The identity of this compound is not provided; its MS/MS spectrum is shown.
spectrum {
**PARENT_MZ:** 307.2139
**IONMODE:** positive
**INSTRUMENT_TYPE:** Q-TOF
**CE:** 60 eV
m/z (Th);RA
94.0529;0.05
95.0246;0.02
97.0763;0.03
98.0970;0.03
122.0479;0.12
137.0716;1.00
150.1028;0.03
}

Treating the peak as [M+H]+ leaves a neutral of 307.2139 - 1.0073 = 306.2066 Da.
Neutral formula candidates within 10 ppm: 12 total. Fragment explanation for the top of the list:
C9H26N10S +1.2 ppm, 96%
C16H26N4O2 +3.4 ppm, 100%
C11H27ClN8 +6.2 ppm, 94%
Top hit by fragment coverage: C16H26N4O2 [+3.4 ppm, RDBE 6]
The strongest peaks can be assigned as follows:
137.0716 C7H9N2O+, loss of C9H18N2O
122.0479 C6H6N2O+, loss of C10H21N2O
98.0970 C6H12N+, loss of C10H15N3O2
94.0529 C5H6N2+, loss of C11H21N2O2
Substructure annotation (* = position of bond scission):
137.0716 *C(=O)c1cc(C(C)C)nn1*
122.0479 *C(=O)c1cc(*)nn1CC
98.0970 *N(C)C1(*)CCCC1
94.0529 *c1cc(*)n(CC)n1
Answer: C16H26N4O2, CCn1nc(C(C)C)cc1C(=O)N(C)C1(C(N)=O)CCCC1
